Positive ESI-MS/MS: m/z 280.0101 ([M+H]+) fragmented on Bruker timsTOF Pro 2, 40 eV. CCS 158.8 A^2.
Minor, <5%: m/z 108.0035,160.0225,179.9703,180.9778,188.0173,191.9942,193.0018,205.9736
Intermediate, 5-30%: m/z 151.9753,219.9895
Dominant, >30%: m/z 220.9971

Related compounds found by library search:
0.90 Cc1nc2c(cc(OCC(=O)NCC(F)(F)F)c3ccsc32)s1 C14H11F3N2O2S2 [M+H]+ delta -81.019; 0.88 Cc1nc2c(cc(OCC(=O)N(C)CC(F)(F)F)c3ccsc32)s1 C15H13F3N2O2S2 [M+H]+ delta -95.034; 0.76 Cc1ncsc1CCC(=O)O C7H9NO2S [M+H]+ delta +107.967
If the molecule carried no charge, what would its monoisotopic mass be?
279.0024
Elemental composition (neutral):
C12H9NO3S2
Exercise: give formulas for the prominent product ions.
220.9971 C10H7NOS2+, 219.9895 C10H6NOS2+, 205.9736 C9H4NOS2+, 193.0018 C9H7NS2+, 191.9942 C9H6NS2+
Structure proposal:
Cc1nc2c(cc(OCC(=O)O)c3ccsc32)s1
So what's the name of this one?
2-({4-methyl-5,12-dithia-3-azatricyclo[7.3.0.0,2,6]dodeca-1(9),2(6),3,7,10-pentaen-8-yl}oxy)acetic acid
